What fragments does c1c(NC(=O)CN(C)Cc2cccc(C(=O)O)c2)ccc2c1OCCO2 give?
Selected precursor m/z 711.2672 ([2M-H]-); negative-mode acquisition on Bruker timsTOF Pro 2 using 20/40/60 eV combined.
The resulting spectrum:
BEGIN PEAKS
355.1294,1.00 (C19H19N2O5-)
283.1078,0.09 (C16H15N2O3-)
311.1391,0.09 (C18H19N2O3-)
150.0557,0.02 (C8H8NO2-)
END PEAKS
CCS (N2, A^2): 256.2
